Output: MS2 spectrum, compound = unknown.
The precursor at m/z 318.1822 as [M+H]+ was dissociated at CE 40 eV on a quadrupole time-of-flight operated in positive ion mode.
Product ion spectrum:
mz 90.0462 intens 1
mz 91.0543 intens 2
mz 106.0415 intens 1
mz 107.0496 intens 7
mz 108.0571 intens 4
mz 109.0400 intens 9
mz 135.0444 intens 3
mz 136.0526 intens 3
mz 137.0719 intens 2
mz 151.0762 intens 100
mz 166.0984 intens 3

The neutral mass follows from [M+H]+ as 318.1822 - 1.0073 = 317.1749 Da.
23 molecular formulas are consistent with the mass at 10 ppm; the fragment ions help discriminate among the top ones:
C10H23N9OS +0.9 ppm, 100%
C17H23N3O3 +3.1 ppm, 100%
C12H24ClN7O +5.8 ppm, 100%
C11H24N7O2P +6.3 ppm, 100%
Equal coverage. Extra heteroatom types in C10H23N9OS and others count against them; C17H23N3O3 stands (+3.1 ppm, RDBE 8).
Given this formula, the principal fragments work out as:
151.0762 C9H11O2+, loss of C8H13N3O
109.0400 C5H5N2O+, loss of C12H19NO2
108.0571 C5H6N3+, loss of C12H18O3
107.0496 C7H7O+, loss of C10H17N3O2; hydroxybenzyl
Proposed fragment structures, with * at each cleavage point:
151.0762 *Cc1ccc(OC)c(OC)c1
109.0400 *C(=O)c1cc(C)nn1*
Everything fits CCn1nc(C)cc1C(=O)N(C)Cc1ccc(OC)c(OC)c1, a C17H23N3O3 molecule.
